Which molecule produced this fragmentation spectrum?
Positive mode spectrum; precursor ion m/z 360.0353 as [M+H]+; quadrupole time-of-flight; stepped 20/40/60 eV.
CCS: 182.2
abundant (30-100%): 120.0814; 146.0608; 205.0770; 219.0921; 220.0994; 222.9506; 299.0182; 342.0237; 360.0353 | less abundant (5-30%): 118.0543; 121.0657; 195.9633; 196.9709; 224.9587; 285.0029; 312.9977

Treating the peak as [M+H]+ leaves a neutral of 360.0353 - 1.0073 = 359.0280 Da.
Elemental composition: C16H14BrN3O2, +3.0 ppm, RDBE 11.
Fragment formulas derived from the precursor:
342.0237 C16H13BrN3O+, loss of water (H2O)
312.9977 C15H10BrN2O+, loss of CH5NO
222.9506 C8H4BrN2O+, loss of C8H11NO
196.9709 C7H6BrN2+, loss of C9H9NO2
195.9633 C7H5BrN2+, loss of C9H10NO2
146.0608 C9H8NO+, loss of C7H7BrN2O
121.0657 C8H9O+, loss of C8H6BrN3O
120.0814 C8H10N+, loss of C8H5BrN2O2
118.0543 C7H6N2+, loss of C9H9BrNO2
Fragment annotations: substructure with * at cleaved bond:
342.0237 *Cc1cccc(CNC(=O)c2c[nH]c3ncc(Br)cc23)c1
222.9506 *C(=O)c1c[nH]c2ncc(Br)cc12
196.9709 *c1c[nH]c2ncc(Br)cc12
195.9633 *c1c[nH]c2ncc(Br)cc12
We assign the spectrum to 5-bromo-N-{[3-(hydroxymethyl)phenyl]methyl}-1H-pyrrolo[2,3-b]pyridine-3-carboxamide, formula C16H14BrN3O2, SMILES O=C(NCc1cccc(CO)c1)c1c[nH]c2ncc(Br)cc12.
